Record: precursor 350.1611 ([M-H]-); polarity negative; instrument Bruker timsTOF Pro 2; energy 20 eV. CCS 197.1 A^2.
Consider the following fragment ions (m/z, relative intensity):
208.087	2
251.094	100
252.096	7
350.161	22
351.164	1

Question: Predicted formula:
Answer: C19H21N5O2
Question: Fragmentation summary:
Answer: 251.094 C14H11N4O-
Question: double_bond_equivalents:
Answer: 12
Question: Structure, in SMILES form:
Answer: CN(C)C(=O)CCNC(=O)c1cnc2c(cnn2Cc2ccccc2)c1
Question: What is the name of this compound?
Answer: 3-({1-benzyl-1H-pyrazolo[3,4-b]pyridin-5-yl}formamido)-N,N-dimethylpropanamide
